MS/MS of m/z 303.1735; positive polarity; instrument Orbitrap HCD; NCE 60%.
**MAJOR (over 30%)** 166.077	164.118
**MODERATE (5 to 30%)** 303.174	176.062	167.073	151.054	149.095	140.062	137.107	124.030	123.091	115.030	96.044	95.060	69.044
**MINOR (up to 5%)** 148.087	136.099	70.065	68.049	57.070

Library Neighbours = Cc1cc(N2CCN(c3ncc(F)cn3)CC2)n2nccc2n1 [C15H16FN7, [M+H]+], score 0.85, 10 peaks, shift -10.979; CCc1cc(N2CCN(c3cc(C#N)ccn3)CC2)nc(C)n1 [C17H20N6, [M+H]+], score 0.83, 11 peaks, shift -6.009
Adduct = [M+H]+
Candidate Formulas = C12H20F2N6O (-1.5 ppm), C15H19FN6 (+2.3 ppm), C14H24ClFN4 (-3.7 ppm); 9 CHNOPSFCl formulas within 5 ppm
Formula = C15H19FN6
Groups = piperazine, pyrimidine, aryl fluoride
Smiles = CC(C)c1nccc(N2CCN(c3ncc(F)cn3)CC2)n1
